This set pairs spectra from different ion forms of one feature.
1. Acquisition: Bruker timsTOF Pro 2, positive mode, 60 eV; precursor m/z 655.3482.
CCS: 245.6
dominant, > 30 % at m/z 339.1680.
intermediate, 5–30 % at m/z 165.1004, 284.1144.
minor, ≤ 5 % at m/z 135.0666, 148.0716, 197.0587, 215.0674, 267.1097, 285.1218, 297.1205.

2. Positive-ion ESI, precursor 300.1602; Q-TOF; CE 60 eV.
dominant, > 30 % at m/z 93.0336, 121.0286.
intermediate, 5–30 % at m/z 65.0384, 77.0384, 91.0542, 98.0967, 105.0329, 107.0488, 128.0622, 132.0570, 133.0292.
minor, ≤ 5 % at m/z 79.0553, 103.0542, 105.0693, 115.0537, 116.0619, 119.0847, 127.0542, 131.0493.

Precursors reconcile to 316.1795 from 655.3482 as [2M+Na]+, 316.1795 from 300.1602 as [M+H-NH3]+.
{"formula": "C18H24N2O3", "fragments": "from the [2M+Na]+ precursor, 339.1680 C18H24N2NaO3+; 285.1218 C14H18N2NaO3+; 197.0587 C13H9O2+; 165.1004 C7H14N2NaO+", "smiles": "CN(C(=O)c1ccccc1OCC1CC1)C1(C(N)=O)CCCC1", "name": "N-(1-carbamoylcyclopentyl)-2-(cyclopropylmethoxy)-N-methylbenzamide"}
